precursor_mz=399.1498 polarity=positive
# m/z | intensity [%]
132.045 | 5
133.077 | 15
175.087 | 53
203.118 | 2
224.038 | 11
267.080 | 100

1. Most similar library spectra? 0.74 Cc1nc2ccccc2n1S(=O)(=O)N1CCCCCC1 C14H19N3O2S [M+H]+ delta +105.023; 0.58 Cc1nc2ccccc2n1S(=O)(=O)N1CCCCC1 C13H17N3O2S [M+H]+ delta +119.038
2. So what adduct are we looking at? [M+H]+
3. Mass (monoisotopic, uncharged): 398.1413
4. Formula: C20H22N4O3S
5. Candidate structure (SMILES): O=C(NCCn1c(C)nc2ccccc21)c1ccc(N2CCCS2(=O)=O)cc1
6. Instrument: Bruker timsTOF Pro 2
7. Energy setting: 40 eV
8. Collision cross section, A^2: 181.8
